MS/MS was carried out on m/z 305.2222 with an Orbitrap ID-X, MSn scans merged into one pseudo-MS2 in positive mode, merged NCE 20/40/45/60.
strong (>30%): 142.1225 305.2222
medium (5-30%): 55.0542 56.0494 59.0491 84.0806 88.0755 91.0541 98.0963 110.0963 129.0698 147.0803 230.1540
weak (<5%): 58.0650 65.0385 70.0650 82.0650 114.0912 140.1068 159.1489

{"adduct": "[M+H]+", "candidate_formulas": "C18H28N2O2 (-0.5 ppm), C11H28N8S (-2.8 ppm), C11H25FN8O (+4.6 ppm); 5 CHNOPSFCl formulas within 5 ppm", "formula": "C18H28N2O2", "diagnostic_ions": "91.0541 = benzyl/tropylium, 84.0806 = tetrahydropyridinium (piperidine type)", "groups": "amide; methoxy; tertiary amine; benzene ring; piperidine", "smiles": "COCCN1CCC(NC(=O)CCCc2ccccc2)CC1"}
